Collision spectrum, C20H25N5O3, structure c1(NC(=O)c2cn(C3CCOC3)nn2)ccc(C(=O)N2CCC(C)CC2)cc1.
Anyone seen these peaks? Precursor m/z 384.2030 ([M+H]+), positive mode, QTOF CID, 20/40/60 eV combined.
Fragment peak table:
{"ms2": {"102.035": [3, "C7H4N+"],"120.045": [9, "C7H6NO+"],"126.092": [4, "C7H12NO+"],"130.030": [12, "C8H4NO+"],"131.062": [2, "C8H7N2+"],"146.025": [12, "C8H4NO2+"],"159.056": [3, "C9H7N2O+"],"187.051": [4, "C10H7N2O2+"],"229.098": [5, "C13H13N2O2+"],"229.134": [12, "C14H17N2O+"],"245.130": [10, "C14H17N2O2+"],"257.093": 6,"285.099": [4, "C14H13N4O3+"],"384.205": [100, "C20H26N5O3+"]}}
